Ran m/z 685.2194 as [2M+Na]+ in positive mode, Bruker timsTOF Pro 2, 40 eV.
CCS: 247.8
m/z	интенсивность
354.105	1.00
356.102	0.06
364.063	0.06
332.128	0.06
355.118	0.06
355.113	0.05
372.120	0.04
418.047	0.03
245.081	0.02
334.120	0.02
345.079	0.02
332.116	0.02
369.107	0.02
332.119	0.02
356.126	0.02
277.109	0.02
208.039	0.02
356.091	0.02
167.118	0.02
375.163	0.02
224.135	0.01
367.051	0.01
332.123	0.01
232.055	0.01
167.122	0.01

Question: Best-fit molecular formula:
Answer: C17H18FN3OS
Question: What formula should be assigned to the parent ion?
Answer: C34H36F2N6NaO2S2+
Question: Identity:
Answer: N-[2-(4-fluorophenyl)-4,5,6,7-tetrahydro-1,3-benzothiazol-7-yl]azetidine-1-carboxamide
Question: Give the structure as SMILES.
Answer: O=C(NC1CCCc2nc(-c3ccc(F)cc3)sc21)N1CCC1
